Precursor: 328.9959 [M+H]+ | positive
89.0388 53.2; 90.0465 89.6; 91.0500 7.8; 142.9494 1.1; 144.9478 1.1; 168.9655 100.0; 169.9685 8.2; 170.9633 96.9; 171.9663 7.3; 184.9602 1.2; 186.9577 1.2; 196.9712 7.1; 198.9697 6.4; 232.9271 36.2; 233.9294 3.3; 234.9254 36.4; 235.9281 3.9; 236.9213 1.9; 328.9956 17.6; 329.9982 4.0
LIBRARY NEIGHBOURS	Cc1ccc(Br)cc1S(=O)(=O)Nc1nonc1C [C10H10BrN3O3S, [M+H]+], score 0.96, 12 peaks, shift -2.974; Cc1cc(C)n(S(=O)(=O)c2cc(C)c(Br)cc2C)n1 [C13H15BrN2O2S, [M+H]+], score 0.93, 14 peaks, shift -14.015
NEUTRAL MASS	327.9881
FORMULA	C12H13BrN2O2S
RDBE	7
SMILES	Cc1cc(C)n(S(=O)(=O)c2ccc(Br)cc2C)n1
INSTRUMENT	Bruker timsTOF Pro 2
COLLISION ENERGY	stepped 20/40/60 eV
CCS	159.6
